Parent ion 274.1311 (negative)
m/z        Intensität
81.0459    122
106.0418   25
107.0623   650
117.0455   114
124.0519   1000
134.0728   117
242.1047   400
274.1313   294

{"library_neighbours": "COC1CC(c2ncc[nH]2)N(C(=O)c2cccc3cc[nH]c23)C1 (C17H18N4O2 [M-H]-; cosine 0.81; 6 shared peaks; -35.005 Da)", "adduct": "[M-H]-", "candidate_formulas": "C13H17N5O2 (+0.6 ppm), C10H21ClF3N3 (+2.8 ppm), C10H18FN5O3 (-3.6 ppm), C11H16F3N5 (+9.4 ppm); 12 CHNOPSFCl formulas within 10 ppm", "formula": "C13H17N5O2", "neutral_losses": "CH4O (methanol) to 242.1047", "smiles": "COC1CC(c2ncc[nH]2)N(C(=O)c2c[nH]c(C)n2)C1", "name": "4-[(4R)-2-(1H-imidazol-2-yl)-4-methoxypyrrolidine-1-carbonyl]-2-methyl-1H-imidazole", "instrument": "Bruker timsTOF Pro 2", "collision_energy": "stepped 20/40/60 eV", "ccs": "163.5"}
